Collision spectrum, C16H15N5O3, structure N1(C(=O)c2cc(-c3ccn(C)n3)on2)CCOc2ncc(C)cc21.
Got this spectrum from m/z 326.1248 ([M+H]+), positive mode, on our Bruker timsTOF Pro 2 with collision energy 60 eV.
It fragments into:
# Tall (> 30 %)
109.0403 [C5H5N2O+]
# Medium (5–30 %)
120.0564 [C6H6N3+] 148.0514 [C7H6N3O+] 135.0564 [C7H7N2O+] 80.0500 [C5H6N+] 107.0611 [C6H7N2+] 149.0718 [C8H9N2O+] 94.0658 [C6H8N+]
# Short (≤ 5 %)
176.0466 [C8H6N3O2+] 117.0455 [C7H5N2+] 118.0528 [C7H6N2+] 131.0486
CCS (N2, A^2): 179.8
